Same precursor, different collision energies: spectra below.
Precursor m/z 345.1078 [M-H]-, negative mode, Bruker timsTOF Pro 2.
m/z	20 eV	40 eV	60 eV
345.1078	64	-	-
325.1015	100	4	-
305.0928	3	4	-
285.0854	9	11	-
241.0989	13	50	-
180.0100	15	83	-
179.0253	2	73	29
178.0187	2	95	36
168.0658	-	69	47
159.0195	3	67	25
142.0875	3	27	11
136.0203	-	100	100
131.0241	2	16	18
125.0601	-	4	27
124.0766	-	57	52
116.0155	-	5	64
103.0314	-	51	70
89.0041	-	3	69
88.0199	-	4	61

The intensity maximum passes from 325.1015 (C15H15F2N2O4-) at low energy to 136.0203 (C7H3FNO-) at high energy.
1. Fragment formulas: 325.1015 C15H15F2N2O4-; 285.0854 C13H12F3N2O2-; 178.0187 C8H3FN2O2-; 168.0658 C8H10NO3-; 142.0875 C7H12NO2-; 136.0203 C7H3FNO-; 131.0241 C7H3N2O-; 125.0601 C7H9O2-
2. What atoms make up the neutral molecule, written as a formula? C15H17F3N2O4
3. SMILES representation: O=C(NC1CCC(C(=O)O)CC1)c1ncccc1OCC(F)(F)F
4. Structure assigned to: 4-[3-(2,2,2-trifluoroethoxy)pyridine-2-amido]cyclohexane-1-carboxylic acid
